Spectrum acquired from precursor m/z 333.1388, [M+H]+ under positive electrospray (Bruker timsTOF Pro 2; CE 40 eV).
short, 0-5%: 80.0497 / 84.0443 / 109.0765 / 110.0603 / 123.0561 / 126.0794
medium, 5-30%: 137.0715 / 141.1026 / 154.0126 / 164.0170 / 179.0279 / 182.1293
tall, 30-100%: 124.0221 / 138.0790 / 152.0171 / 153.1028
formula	C16H20N4O2S
groups	methoxy, secondary amine, furan, pyrazole, thiazole
smiles	CCc1nn(C)c(OC)c1CNCc1cnc(-c2ccco2)s1
